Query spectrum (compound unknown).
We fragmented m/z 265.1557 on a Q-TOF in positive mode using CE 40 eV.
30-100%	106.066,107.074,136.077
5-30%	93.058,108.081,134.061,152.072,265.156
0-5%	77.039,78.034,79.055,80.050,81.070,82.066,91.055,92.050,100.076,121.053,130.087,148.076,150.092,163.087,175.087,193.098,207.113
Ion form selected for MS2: [M+H]+. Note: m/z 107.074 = C7H9N+. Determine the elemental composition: C14H20N2O3. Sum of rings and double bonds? 6. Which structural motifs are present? amide; alcohol; methoxy; pyridine; pyrrolidine. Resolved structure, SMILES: CCc1cncc(C(=O)N2CC(OC)CC2CO)c1.
